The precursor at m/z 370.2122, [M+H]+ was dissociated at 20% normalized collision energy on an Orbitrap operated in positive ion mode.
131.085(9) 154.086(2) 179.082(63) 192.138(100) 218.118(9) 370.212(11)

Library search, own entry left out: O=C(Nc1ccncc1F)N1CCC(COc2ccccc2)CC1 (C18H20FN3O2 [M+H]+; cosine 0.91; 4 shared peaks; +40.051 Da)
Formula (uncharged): C21H27N3O3
Proposed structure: O=C(NCc1noc2c1CCCC2)N1CCOC(CCc2ccccc2)C1
